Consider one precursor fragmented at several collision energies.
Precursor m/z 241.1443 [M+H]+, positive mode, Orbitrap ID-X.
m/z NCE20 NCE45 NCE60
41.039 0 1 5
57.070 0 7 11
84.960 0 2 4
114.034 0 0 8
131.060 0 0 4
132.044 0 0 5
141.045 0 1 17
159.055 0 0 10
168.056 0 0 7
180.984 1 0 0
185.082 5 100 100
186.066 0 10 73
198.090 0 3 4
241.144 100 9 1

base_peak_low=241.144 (C14H17N4+); base_peak_high=185.082 (C10H9N4+)
Formula	C14H16N4
Name	Imiquimod
Smiles	n1cn(CC(C)C)c2c1c(N)nc1ccccc12
